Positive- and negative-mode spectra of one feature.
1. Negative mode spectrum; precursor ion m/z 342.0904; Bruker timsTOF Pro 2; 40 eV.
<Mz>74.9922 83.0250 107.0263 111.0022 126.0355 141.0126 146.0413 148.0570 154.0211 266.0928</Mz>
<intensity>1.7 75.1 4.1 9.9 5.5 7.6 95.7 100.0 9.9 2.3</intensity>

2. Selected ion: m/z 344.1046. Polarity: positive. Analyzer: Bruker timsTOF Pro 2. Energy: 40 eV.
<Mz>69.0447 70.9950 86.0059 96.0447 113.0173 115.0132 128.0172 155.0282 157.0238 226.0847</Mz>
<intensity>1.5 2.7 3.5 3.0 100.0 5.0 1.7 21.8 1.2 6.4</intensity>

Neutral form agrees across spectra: 343.0977 from 342.0904 as [M-H]-, 343.0973 from 344.1046 as [M+H]+.
MolecularFormula:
C15H16F3N3OS
Base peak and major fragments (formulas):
from the [M-H]- precursor, 148.0570 C9H7FN-, 146.0413 C9H5FN-, 141.0126 C5H5N2OS-, 111.0022 C4H3N2S-
Proposed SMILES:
c1(CCC(F)(F)F)ccccc1NCc1csc(NC(C)=O)n1
